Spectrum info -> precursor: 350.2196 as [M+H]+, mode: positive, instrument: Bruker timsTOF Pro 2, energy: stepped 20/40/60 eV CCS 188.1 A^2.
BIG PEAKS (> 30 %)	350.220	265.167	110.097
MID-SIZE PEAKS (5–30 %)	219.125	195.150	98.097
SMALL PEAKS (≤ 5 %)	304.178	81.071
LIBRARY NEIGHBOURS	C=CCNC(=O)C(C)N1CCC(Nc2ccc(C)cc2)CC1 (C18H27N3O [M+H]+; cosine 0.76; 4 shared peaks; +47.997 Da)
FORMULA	C17H27N5O3
RDBE	7
SMILES	CCOC(=O)c1c[nH]n(C2CCN(C(C)C(=O)NC3CC3)CC2)c1=N
